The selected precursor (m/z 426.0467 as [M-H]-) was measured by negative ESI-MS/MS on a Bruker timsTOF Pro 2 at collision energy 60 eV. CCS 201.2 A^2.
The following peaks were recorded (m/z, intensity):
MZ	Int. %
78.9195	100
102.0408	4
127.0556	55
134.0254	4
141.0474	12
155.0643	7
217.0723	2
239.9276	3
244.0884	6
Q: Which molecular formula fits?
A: C20H18BrN3O3
Q: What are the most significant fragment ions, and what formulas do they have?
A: 78.9195 Br-
Q: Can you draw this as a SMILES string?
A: COc1cc(Br)c(CNC(=O)c2cnnc(-c3ccccc3)c2)cc1OC
Q: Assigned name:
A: N-[(2-bromo-4,5-dimethoxyphenyl)methyl]-6-phenylpyridazine-4-carboxamide
